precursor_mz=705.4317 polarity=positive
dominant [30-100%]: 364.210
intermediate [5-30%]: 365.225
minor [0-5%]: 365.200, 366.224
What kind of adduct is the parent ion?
[2M+Na]+
Neutral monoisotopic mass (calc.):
341.2216
What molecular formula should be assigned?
C19H27N5O
MS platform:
Bruker timsTOF Pro 2
CE:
40 eV
Collision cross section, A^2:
258.5
